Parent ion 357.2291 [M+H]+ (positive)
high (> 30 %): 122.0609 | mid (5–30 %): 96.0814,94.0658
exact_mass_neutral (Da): 356.2212. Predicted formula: C20H28N4O2. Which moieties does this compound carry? amide. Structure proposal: Cc1ccn(C)c1C(=O)NC1CCC(NC(=O)c2c(C)ccn2C)CC1. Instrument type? Bruker timsTOF Pro 2. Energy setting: 40 eV. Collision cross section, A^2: 187.8.
